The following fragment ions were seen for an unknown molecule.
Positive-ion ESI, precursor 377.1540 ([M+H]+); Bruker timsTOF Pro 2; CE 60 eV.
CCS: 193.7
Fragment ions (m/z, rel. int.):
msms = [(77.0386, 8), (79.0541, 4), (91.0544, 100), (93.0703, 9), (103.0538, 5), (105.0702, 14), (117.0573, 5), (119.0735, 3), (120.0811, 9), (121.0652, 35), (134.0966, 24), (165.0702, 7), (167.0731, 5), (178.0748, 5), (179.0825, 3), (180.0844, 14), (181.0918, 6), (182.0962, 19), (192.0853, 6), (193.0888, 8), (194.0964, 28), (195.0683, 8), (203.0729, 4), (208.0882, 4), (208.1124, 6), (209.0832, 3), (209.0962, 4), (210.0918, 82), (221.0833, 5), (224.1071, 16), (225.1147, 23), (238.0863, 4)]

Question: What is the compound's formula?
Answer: C19H24N2O4S
Question: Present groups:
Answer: amide; methoxy; sulfonamide; benzene ring
Question: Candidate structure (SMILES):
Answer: COc1ccccc1CC(=O)Nc1cc(S(=O)(=O)N(C)C)cc(C)c1C
